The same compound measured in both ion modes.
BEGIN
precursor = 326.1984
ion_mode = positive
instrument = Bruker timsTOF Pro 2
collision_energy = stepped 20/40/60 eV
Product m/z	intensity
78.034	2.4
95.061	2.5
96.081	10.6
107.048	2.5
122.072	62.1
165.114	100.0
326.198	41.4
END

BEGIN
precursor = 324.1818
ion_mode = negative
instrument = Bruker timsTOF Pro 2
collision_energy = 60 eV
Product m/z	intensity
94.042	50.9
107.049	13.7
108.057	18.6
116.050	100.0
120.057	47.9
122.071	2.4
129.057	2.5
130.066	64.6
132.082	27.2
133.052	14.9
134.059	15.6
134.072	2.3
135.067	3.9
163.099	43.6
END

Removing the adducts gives 325.1911 from 326.1984 as [M+H]+, 325.1891 from 324.1818 as [M-H]-.
1. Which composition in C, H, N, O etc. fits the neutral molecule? C18H23N5O
2. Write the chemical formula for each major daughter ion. from the [M-H]- precursor, 163.099 C8H11N4-, 130.066 C9H8N-, 120.057 C6H6N3-, 116.050 C8H6N-, 94.042 C4H4N3-
3. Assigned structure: CC1Cc2ccccc2N1C(=O)CN1CCC(c2nnc[nH]2)CC1
4. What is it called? 1-(2-methyl-2,3-dihydro-1H-indol-1-yl)-2-[4-(4H-1,2,4-triazol-3-yl)piperidin-1-yl]ethan-1-one
